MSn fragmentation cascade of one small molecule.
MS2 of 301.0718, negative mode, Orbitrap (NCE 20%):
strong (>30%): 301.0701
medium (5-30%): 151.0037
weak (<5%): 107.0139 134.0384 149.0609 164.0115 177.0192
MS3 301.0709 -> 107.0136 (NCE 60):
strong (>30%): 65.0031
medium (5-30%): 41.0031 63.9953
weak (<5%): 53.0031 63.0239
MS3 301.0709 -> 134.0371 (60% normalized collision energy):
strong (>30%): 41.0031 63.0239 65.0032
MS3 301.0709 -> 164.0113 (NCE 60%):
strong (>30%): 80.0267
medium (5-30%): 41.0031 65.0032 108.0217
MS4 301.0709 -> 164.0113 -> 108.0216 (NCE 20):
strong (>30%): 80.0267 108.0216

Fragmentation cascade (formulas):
C16H13O6- -(C10H10O4)-> C6H3O2-
C16H13O6- -(C8H7O4)-> C8H6O2-
C16H13O6- -(C8H9O2)-> C8H4O4- -(C2O2)-> C6H4O2-
1. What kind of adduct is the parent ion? [M-H]-
2. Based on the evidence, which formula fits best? C16H14O6
3. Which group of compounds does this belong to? Flavonoids / O-methylated flavonoids
4. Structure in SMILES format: COc1cc(C2CC(=O)c3c(O)cc(O)cc3O2)ccc1O
5. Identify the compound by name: Homoeriodictyol
6. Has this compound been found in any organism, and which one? Eriodictyon californicum, Viscum angulatum and 9 more
